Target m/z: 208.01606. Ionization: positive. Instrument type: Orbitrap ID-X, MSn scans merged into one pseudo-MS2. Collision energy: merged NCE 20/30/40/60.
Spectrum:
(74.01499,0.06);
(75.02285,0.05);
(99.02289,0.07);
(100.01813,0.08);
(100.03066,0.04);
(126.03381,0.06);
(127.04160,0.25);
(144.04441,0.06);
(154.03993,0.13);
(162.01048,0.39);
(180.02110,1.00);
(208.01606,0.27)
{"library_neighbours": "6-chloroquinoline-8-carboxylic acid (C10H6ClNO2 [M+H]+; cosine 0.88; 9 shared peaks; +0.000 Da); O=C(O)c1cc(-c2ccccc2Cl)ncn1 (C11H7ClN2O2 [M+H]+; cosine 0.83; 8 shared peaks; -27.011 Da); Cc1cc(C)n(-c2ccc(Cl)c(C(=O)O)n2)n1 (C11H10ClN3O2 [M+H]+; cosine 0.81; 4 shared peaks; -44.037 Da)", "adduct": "[M+H]+", "formula": "C10H6ClNO2", "precursor_ion": "C10H7ClNO2+", "fragments": "180.02110 C9H7ClNO+, 162.01048 C9H5ClN+, 144.04441 C9H6NO+, 127.04160 C9H5N+, 126.03381 C9H4N+", "smiles": "O=C(O)c1nc2ccccc2cc1Cl"}
